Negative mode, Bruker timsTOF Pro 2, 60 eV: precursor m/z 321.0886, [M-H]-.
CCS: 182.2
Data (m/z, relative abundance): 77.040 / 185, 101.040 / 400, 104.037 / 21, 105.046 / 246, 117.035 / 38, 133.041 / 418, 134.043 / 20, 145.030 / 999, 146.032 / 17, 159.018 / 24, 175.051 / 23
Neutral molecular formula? C18H14N2O4
Peak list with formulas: 145.030 C9H5O2-, 133.041 C7H5N2O-, 117.035 C8H5O-, 105.046 C6H5N2-, 101.040 C8H5-, 77.040 C6H5-
How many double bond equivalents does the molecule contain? 13
Putative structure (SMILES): CC(=O)Nc1ccc(NC(=O)c2cc(=O)c3ccccc3o2)cc1
